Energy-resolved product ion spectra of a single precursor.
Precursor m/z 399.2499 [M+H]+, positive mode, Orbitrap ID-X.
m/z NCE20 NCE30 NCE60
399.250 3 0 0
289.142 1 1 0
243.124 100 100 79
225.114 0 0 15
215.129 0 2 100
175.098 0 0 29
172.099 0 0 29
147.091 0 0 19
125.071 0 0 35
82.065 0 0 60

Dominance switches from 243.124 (C13H15N4O+) to 215.129 (C12H15N4+) across the collision energy range.
Fragments: 243.124 C13H15N4O+, 225.114 C13H13N4+, 215.129 C12H15N4+, 175.098 C9H11N4+, 125.071 C6H9N2O+, 82.065 C5H8N+
Formula: C21H30N6O2
Smiles: CC(=O)N1CCC(CN(C)C(=O)c2cn(-c3nc(C)cc(C)n3)nc2C(C)C)C1
